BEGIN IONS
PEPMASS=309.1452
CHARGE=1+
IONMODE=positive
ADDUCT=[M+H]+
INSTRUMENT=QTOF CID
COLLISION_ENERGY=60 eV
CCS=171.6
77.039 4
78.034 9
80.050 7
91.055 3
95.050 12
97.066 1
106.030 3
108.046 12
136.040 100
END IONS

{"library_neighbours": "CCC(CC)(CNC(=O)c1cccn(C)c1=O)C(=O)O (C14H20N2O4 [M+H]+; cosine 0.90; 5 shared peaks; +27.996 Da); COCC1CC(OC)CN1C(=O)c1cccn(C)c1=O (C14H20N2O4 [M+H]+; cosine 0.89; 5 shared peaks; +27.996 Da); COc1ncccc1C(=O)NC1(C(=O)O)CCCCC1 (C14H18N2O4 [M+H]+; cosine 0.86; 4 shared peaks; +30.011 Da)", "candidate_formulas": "C15H20N2O5 (+2.3 ppm), C18H19F3O (-2.8 ppm), C10H18F2N6O3 (-9.5 ppm); 31 CHNOPSFCl formulas within 10 ppm", "formula": "C15H20N2O5", "fragments": "136.040 C7H6NO2+; 108.046 C6H6NO+; 95.050 C6H7O+; 80.050 C5H6N+; 78.034 C5H4N+", "name": "3-[(1-methyl-2-oxo-1,2-dihydropyridin-3-yl)formamido]-2-(oxan-4-yl)propanoic acid", "smiles": "Cn1cccc(C(=O)NCC(C(=O)O)C2CCOCC2)c1=O"}
